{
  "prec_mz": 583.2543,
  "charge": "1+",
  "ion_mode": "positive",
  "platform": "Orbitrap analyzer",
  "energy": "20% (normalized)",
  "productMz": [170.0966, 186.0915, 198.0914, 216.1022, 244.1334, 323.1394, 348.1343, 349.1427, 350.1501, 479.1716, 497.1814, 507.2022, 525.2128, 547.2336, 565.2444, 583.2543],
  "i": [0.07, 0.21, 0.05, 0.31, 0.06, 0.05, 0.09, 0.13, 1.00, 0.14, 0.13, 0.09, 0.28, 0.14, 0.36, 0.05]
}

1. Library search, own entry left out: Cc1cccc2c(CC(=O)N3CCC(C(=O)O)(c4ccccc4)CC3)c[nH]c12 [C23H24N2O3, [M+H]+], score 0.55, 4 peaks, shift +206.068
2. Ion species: [M+H]+
3. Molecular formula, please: C33H34N4O6
4. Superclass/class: Pyrroloindoles
5. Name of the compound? Okaramine D
6. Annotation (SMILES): COC1C2(O)C(=O)N3C=CC(C)(C)c4[nH]c5ccccc5c4C=C3C(=O)N2C23C(CO)C(C)(C)N2c2ccccc2C13O
7. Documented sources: Penicillium simplicissimum
